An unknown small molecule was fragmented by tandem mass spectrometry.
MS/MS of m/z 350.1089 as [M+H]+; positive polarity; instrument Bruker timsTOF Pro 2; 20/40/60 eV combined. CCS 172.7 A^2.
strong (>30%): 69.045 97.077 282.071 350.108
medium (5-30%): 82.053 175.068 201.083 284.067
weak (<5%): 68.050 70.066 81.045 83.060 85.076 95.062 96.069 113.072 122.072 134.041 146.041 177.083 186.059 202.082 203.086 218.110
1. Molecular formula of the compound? C15H16FN5O2S
2. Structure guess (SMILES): C(#N)c1cc(F)ccc1S(=O)(=O)N1CCN(C)C(c2ncc[nH]2)C1
